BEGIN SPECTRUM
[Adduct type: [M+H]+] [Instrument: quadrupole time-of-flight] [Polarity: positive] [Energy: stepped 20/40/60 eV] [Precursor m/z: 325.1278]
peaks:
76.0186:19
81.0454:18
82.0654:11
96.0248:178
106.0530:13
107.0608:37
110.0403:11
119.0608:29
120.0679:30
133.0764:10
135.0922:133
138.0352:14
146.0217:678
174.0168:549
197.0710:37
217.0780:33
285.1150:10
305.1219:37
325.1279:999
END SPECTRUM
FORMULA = C15H15F3N4O
SMILES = c1(C(=O)N2CCC(c3ncc[nH]3)CC2)cccnc1C(F)(F)F
